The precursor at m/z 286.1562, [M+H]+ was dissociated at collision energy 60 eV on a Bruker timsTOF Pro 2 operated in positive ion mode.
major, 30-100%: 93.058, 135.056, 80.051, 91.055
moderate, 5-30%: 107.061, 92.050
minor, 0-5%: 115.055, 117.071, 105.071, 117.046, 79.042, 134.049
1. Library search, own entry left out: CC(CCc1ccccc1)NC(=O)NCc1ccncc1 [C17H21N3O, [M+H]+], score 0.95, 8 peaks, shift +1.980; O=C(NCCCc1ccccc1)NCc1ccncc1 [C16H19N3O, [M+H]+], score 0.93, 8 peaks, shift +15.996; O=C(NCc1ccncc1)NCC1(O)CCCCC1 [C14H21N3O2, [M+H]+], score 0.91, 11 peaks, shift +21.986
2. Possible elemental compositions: C10H21F2N3O4 (-3.8 ppm), C16H19N3O2 (+4.2 ppm), C13H23N3O2S (-7.6 ppm), C9H16FN9O (+9.6 ppm); 22 CHNOPSFCl formulas within 10 ppm
3. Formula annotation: C16H19N3O2
4. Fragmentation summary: 135.056 C7H7N2O+; 107.061 C6H7N2+; 93.058 C6H7N+; 91.055 C7H7+; 80.051 C5H6N+
5. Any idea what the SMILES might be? O=C(NCc1ccncc1)NC(CO)Cc1ccccc1
